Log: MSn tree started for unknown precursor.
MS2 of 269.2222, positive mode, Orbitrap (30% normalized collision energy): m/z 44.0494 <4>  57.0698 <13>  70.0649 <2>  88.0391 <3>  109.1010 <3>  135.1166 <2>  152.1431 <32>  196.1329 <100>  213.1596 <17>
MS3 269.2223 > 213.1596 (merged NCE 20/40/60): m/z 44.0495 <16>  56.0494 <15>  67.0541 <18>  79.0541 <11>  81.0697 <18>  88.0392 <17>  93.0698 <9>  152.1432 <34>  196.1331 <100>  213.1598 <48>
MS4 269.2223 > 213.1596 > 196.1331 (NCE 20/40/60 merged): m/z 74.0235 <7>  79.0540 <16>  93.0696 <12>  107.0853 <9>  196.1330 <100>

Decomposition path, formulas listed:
C15H29N2O2+ -(C4H8)-> C11H21N2O2+ -(H3N)-> C11H18NO2+
Q: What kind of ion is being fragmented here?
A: [M+H]+
Q: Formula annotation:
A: C15H28N2O2
Q: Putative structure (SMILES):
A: CC(C)(C)OC(=O)N1CCC2(CCC(N)CC2)CC1
